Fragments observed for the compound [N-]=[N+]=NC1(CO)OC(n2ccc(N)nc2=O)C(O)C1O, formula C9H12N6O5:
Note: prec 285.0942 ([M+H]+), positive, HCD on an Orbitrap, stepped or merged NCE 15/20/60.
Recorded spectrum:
low abundance (<5%) at m/z 61.0282	69.0445.
less abundant (5-30%) at m/z 95.0238.
abundant (>30%) at m/z 112.0503.
